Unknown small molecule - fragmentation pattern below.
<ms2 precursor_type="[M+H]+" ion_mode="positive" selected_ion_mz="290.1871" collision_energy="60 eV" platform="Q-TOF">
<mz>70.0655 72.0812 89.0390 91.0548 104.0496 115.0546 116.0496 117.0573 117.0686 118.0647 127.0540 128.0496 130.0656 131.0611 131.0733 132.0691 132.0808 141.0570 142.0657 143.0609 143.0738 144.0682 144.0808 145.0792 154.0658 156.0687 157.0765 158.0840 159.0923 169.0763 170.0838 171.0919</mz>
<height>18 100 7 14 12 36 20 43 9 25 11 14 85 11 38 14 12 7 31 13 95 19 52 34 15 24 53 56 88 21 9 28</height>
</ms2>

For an [M+H]+ ion, the uncharged species has mass 290.1871 - 1.0073 = 289.1798 Da.
We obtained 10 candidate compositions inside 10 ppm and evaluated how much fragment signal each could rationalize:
C16H23N3O2 +2.8 ppm, 92%
C9H20FN9O +8.1 ppm, 73%
C11H21F2N7 -9.8 ppm, 49%
Highest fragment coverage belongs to C16H23N3O2, which deviates by +2.8 ppm and has RDBE 7.
Which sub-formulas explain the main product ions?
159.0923 C10H11N2+, loss of C6H13NO2
158.0840 C10H10N2+, loss of C6H14NO2
143.0738 C10H9N+, loss of C6H15N2O2
130.0656 C9H8N+, loss of C7H16N2O2
72.0812 C4H10N+, loss of C12H14N2O2
Suggested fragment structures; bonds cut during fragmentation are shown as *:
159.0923 *CCn1ccc2ccc(N*)cc21
158.0840 *CCn1ccc2ccc(N*)cc21
143.0738 *CCn1ccc2ccc(*)cc21
130.0656 *Cn1ccc2ccc(*)cc21
Output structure CCOCC(=O)Nc1ccc2ccn(CCN(C)C)c2c1, formula C16H23N3O2.
